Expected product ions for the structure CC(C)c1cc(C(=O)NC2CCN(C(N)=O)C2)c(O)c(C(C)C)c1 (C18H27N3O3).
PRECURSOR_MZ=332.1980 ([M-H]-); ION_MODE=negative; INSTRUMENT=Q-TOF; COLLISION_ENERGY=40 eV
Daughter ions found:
# LARGE [30-100%]
289.1923 [C17H25N2O2-]
# MEDIUM [5-30%]
177.1286 [C12H17O-], 273.1612 [C16H21N2O2-], 274.1675 [C16H22N2O2-]
# SMALL [0-5%]
220.1344 [C13H18NO2-], 246.1498 [C15H20NO2-]
Ion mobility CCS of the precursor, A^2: 194.2
